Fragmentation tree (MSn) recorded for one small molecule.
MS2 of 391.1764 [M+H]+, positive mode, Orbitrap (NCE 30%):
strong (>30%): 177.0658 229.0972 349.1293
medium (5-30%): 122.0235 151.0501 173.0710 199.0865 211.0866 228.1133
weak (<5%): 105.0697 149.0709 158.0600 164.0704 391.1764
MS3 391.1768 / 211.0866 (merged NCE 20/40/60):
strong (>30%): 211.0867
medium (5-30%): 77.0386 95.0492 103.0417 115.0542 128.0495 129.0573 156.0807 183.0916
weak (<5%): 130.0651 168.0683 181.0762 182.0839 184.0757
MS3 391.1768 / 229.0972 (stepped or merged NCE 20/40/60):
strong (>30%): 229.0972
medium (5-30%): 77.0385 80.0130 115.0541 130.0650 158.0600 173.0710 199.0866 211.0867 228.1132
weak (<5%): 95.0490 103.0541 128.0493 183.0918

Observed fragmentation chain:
C22H23N4O3+, minus C9H12N2O2 gives C13H11N2O+
Q: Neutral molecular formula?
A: C22H22N4O3
Q: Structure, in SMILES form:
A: CC(C)Oc1ccc(C(=O)N2CC(n3nc(-c4ccccc4)ccc3=O)C2)cn1
